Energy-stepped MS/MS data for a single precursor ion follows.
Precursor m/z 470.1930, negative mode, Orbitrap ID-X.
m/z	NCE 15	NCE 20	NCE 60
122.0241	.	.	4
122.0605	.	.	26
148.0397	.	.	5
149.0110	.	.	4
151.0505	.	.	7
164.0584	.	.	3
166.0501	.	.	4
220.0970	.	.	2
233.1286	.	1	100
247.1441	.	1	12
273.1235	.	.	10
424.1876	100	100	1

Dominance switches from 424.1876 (C23H26N3O5-) to 233.1286 (C13H17N2O2-) across the collision energy range.
adduct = [M+HCOO]-
formula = C23H27N3O5
smiles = O=C(Cn1c2c(c(=O)n(C3CCCCC3)c1=O)CCC2)Nc1ccc2c(c1)OCCO2
